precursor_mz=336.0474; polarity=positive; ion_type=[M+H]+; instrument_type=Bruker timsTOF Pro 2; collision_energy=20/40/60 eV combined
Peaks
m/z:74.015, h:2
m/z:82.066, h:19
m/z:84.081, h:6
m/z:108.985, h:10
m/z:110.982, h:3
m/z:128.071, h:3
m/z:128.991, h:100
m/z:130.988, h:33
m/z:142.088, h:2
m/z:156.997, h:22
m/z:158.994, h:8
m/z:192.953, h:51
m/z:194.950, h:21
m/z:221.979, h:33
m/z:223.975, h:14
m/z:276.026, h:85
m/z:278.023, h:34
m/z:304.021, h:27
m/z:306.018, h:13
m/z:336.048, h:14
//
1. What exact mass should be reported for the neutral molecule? 335.0394
2. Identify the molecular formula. C13H15ClFNO4S
3. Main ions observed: 276.026 C11H12ClFNO2S+; 192.953 C6H3ClFO2S+; 128.991 C6H3ClF+
4. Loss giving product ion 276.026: C2H4O2
5. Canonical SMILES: COC(=O)C1CCN(S(=O)(=O)c2ccc(F)c(Cl)c2)CC1
